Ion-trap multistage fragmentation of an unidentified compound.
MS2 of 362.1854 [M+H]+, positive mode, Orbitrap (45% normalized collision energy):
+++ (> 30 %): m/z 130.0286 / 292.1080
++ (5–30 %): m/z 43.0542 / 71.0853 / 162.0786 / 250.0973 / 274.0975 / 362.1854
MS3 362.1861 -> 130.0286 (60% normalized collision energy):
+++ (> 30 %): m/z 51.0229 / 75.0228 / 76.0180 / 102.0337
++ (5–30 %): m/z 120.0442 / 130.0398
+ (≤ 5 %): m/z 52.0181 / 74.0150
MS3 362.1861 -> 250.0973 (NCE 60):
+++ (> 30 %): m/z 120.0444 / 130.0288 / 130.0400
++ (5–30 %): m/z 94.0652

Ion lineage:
C22H24N3O2+ -(C14H20N2O)-> C8H4NO+
C22H24N3O2+ -(C7H12O)-> C15H12N3O+
formula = C22H23N3O2
smiles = CC(C)CCN1C(=O)CCc2cc(NC(=O)c3ccc(C#N)cc3)ccc21
